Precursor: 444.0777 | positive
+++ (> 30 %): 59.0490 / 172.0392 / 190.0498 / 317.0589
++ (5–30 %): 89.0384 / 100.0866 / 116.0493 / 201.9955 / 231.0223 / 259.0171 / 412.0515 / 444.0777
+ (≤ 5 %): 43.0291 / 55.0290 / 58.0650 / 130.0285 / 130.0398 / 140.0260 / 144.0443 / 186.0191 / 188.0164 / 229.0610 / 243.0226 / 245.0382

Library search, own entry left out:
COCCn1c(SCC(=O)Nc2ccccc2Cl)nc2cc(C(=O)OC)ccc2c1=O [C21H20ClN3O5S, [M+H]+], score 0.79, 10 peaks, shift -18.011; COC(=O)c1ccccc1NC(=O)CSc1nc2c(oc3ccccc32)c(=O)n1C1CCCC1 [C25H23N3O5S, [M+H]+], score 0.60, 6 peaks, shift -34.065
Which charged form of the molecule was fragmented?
[M+H]+
Exact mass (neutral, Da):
443.0707
Q: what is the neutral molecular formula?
C21H18ClN3O4S
Exercise: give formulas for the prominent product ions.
317.0589 C15H13N2O4S+, 259.0171 C12H7N2O3S+, 231.0223 C11H7N2O2S+, 116.0493 C8H6N+, 59.0490 C3H7O+
SMILES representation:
COCCn1c(SCC(=O)Nc2ccccc2Cl)nc2c(oc3ccccc32)c1=O
MS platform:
Orbitrap ID-X, MSn scans merged into one pseudo-MS2
Collision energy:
NCE 15/20/40/60 merged
